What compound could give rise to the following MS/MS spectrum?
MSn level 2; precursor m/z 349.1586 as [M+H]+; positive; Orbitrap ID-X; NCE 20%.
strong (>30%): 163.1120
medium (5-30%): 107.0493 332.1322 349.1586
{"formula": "C18H24N2O3S", "smiles": "O(CCCC)c1ccc(CCC=C2SC(=O)N(CCN)C2=O)cc1"}
